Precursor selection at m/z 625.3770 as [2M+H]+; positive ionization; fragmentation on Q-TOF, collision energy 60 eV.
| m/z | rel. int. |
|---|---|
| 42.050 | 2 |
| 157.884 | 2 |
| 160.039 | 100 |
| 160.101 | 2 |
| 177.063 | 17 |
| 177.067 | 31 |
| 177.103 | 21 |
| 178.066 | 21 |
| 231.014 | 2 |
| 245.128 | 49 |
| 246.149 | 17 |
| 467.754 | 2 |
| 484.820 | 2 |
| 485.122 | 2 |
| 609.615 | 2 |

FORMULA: C19H24N2O2
SMILES: O=C(Cc1noc2ccccc12)N(C1CCCC1)C1CCCC1
